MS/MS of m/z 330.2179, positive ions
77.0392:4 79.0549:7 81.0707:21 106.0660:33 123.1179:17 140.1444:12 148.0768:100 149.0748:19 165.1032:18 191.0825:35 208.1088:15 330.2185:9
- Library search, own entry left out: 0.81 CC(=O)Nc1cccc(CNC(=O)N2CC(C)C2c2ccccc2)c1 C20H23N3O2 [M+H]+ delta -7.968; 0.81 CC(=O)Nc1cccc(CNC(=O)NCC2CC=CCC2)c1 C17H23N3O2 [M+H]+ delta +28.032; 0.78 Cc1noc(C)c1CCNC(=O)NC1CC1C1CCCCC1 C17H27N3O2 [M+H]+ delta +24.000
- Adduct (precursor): [M+H]+
- Mass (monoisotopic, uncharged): 329.2103
- Assigned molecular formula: C19H27N3O2
- Precursor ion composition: C19H28N3O2+
- Note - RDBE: 8
- Candidate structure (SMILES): CC(=O)Nc1cccc(CNC(=O)NC(C)C2CC3CCC2C3)c1
- Instrument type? Bruker timsTOF Pro 2
- Collision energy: 20/40/60 eV combined
- CCS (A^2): 178.6
